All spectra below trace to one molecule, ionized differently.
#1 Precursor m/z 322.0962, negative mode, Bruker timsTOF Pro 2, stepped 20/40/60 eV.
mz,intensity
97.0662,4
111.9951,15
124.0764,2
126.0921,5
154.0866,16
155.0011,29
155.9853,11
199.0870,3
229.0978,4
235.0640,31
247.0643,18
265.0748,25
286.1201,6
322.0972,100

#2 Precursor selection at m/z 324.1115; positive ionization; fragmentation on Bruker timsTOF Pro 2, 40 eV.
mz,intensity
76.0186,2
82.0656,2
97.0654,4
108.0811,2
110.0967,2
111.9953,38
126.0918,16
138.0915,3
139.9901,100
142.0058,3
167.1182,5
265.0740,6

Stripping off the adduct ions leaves 323.1035 from 322.0962 as [M-H]-, 323.1042 from 324.1115 as [M+H]+.
- What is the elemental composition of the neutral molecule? C15H18ClN3O3
- Annotated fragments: from the [M+H]+ precursor, 265.0740 C13H14ClN2O2+; 167.1182 C9H15N2O+; 139.9901 C6H3ClNO+; 126.0918 C7H12NO+; 111.9953 C5H3ClN+
- Elucidated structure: CNC(=O)C12CCOCC1CN(C(=O)c1cncc(Cl)c1)C2
- Which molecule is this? (3aR,7aR)-2-(5-chloropyridine-3-carbonyl)-N-methyl-octahydropyrano[3,4-c]pyrrole-7a-carboxamide
